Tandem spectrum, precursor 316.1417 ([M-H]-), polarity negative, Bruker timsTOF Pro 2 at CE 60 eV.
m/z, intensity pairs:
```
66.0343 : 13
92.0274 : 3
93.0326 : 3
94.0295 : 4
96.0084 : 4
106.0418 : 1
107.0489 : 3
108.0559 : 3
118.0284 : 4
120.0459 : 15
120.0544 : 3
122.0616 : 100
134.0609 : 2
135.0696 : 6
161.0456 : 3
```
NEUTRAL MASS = 317.1488
PRECURSOR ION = C15H18N5O3-
FRAGMENTS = 122.0616 C7H8NO-; 120.0459 C7H6NO-; 66.0343 C4H4N-
FORMULA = C15H19N5O3
RDBE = 9
GROUPS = amide; methoxy; pyrrolidine
SMILES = COC1CC(c2ncn[nH]2)N(C(=O)c2noc3c2CCCC3)C1
